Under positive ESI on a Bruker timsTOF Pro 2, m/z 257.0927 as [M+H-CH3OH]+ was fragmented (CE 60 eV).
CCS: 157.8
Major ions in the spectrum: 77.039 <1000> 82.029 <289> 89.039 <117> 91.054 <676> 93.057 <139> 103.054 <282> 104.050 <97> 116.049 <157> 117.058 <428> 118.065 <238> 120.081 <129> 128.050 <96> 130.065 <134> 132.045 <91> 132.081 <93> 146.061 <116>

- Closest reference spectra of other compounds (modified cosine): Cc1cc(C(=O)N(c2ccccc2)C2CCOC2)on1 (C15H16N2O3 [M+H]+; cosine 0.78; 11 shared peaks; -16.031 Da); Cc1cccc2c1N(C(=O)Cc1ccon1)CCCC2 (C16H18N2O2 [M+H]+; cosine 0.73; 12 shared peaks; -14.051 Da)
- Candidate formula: C15H16N2O4
- What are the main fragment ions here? 118.065 C8H8N+; 117.058 C8H7N+; 103.054 C8H7+; 82.029 C4H4NO+; 77.039 C6H5+
- Groups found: ester; amide; methoxy; benzene ring
- Which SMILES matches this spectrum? COC(=O)c1cc(NC(=O)Cc2ccon2)cc(C)c1C
